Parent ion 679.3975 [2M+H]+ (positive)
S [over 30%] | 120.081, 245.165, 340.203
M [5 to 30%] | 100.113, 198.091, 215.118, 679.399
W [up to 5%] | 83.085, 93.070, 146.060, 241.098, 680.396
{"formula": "C20H25N3O2", "smiles": "O=C(NCc1ccc(Cn2ccccc2=O)cc1)NCC1CCCC1", "instrument": "Bruker timsTOF Pro 2", "collision_energy": "stepped 20/40/60 eV", "ccs": "254.9"}
